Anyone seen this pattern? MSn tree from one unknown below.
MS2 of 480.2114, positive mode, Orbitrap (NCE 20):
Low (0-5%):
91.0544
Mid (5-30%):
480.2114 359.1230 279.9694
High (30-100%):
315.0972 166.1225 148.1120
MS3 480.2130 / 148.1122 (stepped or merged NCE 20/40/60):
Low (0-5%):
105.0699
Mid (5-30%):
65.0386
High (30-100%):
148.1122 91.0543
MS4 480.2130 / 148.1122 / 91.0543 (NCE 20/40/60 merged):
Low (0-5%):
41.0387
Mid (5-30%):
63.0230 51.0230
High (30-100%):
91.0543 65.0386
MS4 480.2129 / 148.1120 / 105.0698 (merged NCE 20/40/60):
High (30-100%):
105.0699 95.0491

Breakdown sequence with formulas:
C26H30N3O6+, minus C16H16N2O6 gives C10H14N+, minus C3H7N gives C7H7+
C26H30N3O6+, minus C16H16N2O6 gives C10H14N+, minus C2H5N gives C8H9+
1. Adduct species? [M+H]+
2. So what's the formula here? C26H29N3O6
3. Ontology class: Hydropyridines
4. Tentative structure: COC(=O)C1=C(C)NC(C)=C(C(=O)OCCN(C)Cc2ccccc2)C1c1cccc([N+](=O)[O-])c1
5. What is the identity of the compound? Nicardipine
